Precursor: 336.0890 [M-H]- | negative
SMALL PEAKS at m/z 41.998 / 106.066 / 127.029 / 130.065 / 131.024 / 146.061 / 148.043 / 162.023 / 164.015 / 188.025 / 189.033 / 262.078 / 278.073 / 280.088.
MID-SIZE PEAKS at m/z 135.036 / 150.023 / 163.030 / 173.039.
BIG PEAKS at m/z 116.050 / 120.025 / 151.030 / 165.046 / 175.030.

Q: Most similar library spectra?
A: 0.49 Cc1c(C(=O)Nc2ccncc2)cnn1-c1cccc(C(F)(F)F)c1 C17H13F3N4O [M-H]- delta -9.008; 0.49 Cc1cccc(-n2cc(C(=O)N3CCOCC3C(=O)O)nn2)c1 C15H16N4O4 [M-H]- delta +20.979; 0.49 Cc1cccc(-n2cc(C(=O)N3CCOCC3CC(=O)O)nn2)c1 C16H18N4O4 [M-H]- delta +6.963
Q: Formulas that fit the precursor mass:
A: C20H11N5O (-0.2 ppm), C17H20FNOS2 (-2.2 ppm), C17H12FN5O2 (-3.6 ppm); 38 CHNOPSFCl formulas within 5 ppm
Q: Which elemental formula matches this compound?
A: C17H12FN5O2
Q: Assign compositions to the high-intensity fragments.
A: 116.050 C8H6N-
Q: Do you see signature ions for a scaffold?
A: 41.998 = cyanate
Q: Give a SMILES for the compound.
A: Cc1ccccc1NC(=O)c1nnn2c1c(=O)[nH]c1cc(F)ccc12
Q: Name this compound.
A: 7-FLUORO-N-(2-METHYLPHENYL)-4-OXO-4H,5H-[1,2,3]TRIAZOLO[1,5-A]QUINOXALINE-3-CARBOXAMIDE
Q: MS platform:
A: Orbitrap ID-X
Q: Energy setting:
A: NCE 60%
